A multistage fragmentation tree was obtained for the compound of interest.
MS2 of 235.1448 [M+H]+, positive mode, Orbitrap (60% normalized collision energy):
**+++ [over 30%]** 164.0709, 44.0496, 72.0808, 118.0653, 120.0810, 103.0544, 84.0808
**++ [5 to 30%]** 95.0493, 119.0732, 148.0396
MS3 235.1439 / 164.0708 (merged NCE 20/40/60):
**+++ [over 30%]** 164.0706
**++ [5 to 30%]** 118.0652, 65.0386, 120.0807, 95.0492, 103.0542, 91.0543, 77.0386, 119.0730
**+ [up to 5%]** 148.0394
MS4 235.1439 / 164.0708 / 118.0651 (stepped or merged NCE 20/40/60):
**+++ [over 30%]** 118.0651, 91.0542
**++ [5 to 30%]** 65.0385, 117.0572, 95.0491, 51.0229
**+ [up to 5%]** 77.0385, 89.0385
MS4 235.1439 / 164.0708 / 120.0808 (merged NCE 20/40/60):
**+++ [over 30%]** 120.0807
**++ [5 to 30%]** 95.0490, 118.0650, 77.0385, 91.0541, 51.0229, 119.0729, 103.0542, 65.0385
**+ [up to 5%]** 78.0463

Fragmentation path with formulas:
C13H19N2O2+, minus C4H9N gives C9H10NO2+, minus CH2O2 gives C8H8N+
C13H19N2O2+, minus C4H9N gives C9H10NO2+, minus CO2 gives C8H10N+
Molecular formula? C13H18N2O2. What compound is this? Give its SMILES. C(C)N1CCN(c2ccc(C(=O)O)cc2)CC1. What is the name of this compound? 4-(4-ETHYLPIPERAZIN-1-YL)BENZOIC ACID.
